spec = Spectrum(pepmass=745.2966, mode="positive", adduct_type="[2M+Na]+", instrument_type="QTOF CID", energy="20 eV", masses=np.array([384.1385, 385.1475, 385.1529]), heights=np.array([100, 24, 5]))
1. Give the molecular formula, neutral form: C20H19N5O2
